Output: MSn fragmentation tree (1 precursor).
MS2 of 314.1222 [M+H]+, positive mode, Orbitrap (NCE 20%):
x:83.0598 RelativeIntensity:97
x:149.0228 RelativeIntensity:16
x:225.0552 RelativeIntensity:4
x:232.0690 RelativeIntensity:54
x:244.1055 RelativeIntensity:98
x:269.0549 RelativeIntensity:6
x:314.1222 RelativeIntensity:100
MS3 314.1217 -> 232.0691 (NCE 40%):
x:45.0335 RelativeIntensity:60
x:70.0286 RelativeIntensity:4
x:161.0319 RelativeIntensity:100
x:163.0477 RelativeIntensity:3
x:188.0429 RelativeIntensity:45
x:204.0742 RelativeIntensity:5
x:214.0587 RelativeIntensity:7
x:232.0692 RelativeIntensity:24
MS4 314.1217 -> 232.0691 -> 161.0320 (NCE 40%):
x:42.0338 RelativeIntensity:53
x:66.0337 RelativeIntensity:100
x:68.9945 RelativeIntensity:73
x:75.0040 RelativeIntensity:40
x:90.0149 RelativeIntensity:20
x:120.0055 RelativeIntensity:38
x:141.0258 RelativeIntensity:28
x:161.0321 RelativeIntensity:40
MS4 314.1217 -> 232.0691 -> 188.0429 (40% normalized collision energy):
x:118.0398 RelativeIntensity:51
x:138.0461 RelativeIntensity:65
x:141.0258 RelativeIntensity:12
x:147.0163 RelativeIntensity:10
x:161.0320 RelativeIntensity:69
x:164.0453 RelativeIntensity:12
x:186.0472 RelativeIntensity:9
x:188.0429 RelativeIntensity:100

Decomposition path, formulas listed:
C13H15F3N5O+ -(C4H6N2)-> C9H9F3N3O+ -(C3H5NO)-> C6H4F3N2+
C13H15F3N5O+ -(C4H6N2)-> C9H9F3N3O+ -(C2H4O)-> C7H5F3N3+
Question: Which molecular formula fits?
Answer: C13H14F3N5O
Question: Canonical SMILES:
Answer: Cc1nc(C(=O)NCCn2ccnc2C)cc(C(F)(F)F)n1
